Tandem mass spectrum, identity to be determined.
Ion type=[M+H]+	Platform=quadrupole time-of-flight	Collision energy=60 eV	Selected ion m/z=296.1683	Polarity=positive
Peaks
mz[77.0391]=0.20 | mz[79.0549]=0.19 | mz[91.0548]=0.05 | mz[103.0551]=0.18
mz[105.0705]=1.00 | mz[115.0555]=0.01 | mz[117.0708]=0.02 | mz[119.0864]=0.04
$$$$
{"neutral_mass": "295.1606", "fragments": "91.0548 C7H7+; 79.0549 C6H7+; 77.0391 C6H5+", "diagnostic_ions": "77.0391 = phenyl", "formula": "C16H25NO2S", "rdbe": "5", "smiles": "O=S1(=O)CCCC(NCC(C)(C)c2ccccc2C)C1"}
